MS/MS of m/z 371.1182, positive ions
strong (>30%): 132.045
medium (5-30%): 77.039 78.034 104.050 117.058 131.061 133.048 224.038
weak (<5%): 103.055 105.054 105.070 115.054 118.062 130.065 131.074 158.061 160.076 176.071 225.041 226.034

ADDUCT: [M+H]+
CANDIDATE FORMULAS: C18H18N4O3S (+2.6 ppm), C24H19O2P (-3.6 ppm), C14H22F3N2O2PS (+4.7 ppm), C11H18F3N6O3P (-5.6 ppm); 124 CHNOPSFCl formulas within 10 ppm
FORMULA: C18H18N4O3S
FRAGMENTS: 224.038 C10H10NO3S+; 132.045 C8H6NO+; 117.058 C8H7N+; 104.050 C7H6N+; 77.039 C6H5+
DIAGNOSTIC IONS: 77.039 = phenyl
GROUPS: amide, aniline nitrogen, sulfonamide, benzene ring, imidazole
NAME: N-[(1H-1,3-benzodiazol-2-yl)methyl]-4-(1,1-dioxo-1lambda6,2-thiazolidin-2-yl)benzamide
SMILES: O=C(NCc1nc2ccccc2[nH]1)c1ccc(N2CCCS2(=O)=O)cc1
INSTRUMENT: Bruker timsTOF Pro 2
COLLISION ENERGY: 60 eV
CCS: 197.2
